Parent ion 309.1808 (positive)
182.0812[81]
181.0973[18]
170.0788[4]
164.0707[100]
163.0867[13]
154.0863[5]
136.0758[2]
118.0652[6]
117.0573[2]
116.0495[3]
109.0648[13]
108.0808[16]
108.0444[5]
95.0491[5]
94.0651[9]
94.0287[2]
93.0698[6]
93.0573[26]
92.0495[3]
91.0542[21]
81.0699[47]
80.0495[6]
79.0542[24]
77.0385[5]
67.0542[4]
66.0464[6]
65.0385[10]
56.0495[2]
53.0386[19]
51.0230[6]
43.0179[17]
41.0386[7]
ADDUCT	[M+H]+
CANDIDATE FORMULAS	C16H24N2O4 (-0.3 ppm), C10H25N6O3P (+3.1 ppm), C13H25FN2O5 (-4.0 ppm); 11 CHNOPSFCl formulas within 5 ppm
FORMULA	C16H24N2O4
PRECURSOR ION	C16H25N2O4+
RDBE	6
SMILES	CCc1[nH]c(=O)c(C(=O)NC2(CCO)CCOCC2)cc1C
INSTRUMENT	Orbitrap ID-X, MSn scans merged into one pseudo-MS2
COLLISION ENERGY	stepped or merged NCE 20/30/40/60
